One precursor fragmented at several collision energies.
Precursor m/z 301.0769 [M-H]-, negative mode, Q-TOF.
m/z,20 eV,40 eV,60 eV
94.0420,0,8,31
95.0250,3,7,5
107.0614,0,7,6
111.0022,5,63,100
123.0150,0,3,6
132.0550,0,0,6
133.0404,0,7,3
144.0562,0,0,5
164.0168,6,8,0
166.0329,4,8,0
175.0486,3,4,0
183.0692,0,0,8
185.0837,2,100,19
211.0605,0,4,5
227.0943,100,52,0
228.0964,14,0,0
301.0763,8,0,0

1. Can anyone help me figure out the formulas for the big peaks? 111.0022 C4H3N2S-
2. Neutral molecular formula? C14H14N4O2S
3. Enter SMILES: CC(=O)Nc1cccc(NC(=O)CSc2ncccn2)c1
